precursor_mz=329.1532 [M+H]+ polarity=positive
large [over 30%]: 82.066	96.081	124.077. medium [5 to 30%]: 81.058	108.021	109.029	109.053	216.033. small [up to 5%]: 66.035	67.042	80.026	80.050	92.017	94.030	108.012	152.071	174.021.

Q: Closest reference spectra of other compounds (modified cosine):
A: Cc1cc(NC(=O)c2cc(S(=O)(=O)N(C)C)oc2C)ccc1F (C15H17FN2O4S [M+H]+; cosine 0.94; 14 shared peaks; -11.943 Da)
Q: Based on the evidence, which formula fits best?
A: C15H24N2O4S
Q: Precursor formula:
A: C15H25N2O4S+
Q: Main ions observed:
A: 216.033 C8H10NO4S+; 124.077 C7H10NO+; 109.053 C6H7NO+; 109.029 C6H5O2+; 108.021 C6H4O2+; 96.081 C6H10N+; 82.066 C5H8N+; 81.058 C5H7N+
Q: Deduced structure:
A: Cc1oc(S(=O)(=O)N(C)C)cc1C(=O)N1CC(C)(C)C1(C)C
Q: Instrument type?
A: Bruker timsTOF Pro 2
Q: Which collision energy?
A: 60 eV
Q: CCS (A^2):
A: 182.4
